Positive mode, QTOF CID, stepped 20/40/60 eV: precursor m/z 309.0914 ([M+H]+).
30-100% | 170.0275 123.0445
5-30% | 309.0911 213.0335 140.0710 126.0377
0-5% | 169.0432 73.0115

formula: C14H16N2O4S
smiles: Cc1cc(C)c(C(=O)NC(C)c2nc(C)c(C(=O)O)s2)o1
name: 2-{1-[(3,5-dimethylfuran-2-yl)formamido]ethyl}-4-methyl-1,3-thiazole-5-carboxylic acid
